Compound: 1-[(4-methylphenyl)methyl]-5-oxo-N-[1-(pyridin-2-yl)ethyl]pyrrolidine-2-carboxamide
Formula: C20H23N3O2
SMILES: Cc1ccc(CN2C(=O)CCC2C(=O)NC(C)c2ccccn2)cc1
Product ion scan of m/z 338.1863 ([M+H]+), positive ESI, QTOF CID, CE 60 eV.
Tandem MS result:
>30% | 105.071 [C8H9+]
5-30% | 77.040 [C6H5+], 79.055 [C6H7+], 103.055 [C8H7+]
